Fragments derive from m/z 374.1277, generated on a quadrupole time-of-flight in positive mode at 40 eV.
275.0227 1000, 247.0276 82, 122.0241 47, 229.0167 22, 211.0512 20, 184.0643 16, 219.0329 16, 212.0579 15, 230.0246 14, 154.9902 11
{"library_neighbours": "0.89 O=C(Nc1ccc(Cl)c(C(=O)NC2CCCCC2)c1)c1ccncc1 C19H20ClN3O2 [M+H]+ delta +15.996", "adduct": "[M+H]+", "formula": "C19H20ClN3O3", "groups": "amide, benzene ring, pyridine, aryl chloride", "smiles": "O=C(Nc1ccc(Cl)c(C(=O)NC2CCCCC2)c1)c1cc[nH]c(=O)c1", "name": "N-[4-chloro-3-(cyclohexylcarbamoyl)phenyl]-2-oxo-1,2-dihydropyridine-4-carboxamide"}
